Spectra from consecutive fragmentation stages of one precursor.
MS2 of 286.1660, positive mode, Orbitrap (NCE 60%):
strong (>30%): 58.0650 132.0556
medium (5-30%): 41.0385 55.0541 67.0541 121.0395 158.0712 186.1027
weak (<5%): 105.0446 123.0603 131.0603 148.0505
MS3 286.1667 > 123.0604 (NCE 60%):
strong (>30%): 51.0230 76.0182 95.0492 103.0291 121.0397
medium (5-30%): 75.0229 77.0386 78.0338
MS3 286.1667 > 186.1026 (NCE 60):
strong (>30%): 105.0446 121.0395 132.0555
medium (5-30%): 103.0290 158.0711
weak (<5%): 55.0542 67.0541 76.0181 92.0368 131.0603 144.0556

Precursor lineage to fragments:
C15H20N5O+ -(C4H8N2O)-> C11H12N3+
1. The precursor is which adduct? [M+H]+
2. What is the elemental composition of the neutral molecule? C15H19N5O
3. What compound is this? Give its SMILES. N#Cc1ccc(N2CCC(NC(=O)NC3CC3)CC2)nc1
